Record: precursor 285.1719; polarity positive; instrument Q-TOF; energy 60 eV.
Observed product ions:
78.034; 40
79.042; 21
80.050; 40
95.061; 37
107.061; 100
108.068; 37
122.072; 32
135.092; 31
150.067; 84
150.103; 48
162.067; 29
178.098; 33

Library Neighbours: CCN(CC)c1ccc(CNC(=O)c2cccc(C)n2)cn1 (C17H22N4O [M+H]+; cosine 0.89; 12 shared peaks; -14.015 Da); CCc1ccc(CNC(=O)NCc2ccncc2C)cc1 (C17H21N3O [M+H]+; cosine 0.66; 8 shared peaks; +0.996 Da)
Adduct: [M+H]+
Neutral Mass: 284.1637
Candidate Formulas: C8H22ClFN8 (+2.2 ppm), C16H20N4O (+3.2 ppm), C11H26FN2O3P (-6.6 ppm), C12H26ClFN2O2 (-7.3 ppm); 16 CHNOPSFCl formulas within 10 ppm
Formula: C16H20N4O
Smiles: N(CC)(CC)c1ccc(CNC(=O)c2ccccn2)cn1
